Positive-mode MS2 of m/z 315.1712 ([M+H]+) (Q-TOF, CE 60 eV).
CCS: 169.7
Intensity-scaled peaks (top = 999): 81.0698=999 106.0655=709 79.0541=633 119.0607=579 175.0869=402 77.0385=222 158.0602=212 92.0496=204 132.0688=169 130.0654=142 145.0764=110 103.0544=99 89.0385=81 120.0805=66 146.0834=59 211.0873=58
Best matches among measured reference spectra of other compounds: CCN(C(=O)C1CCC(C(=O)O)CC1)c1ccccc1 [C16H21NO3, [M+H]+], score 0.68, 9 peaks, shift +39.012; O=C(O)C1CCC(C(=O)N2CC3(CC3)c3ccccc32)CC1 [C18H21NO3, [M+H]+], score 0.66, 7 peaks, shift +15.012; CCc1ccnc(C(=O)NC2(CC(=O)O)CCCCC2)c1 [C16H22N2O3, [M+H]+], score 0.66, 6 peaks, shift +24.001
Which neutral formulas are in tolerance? C13H25F3N2OS (-0.1 ppm), C12H28Cl2N4O (-0.3 ppm), C18H22N2O3 (+2.8 ppm), C12H27ClN2O5 (+9.8 ppm); 35 CHNOPSFCl formulas within 10 ppm
Determine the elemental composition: C18H22N2O3
Substructure-indicative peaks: 77.0385 = phenyl
Candidate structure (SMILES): COC(=O)C1CCC(Nc2cccc(-c3nc(C)co3)c2)CC1
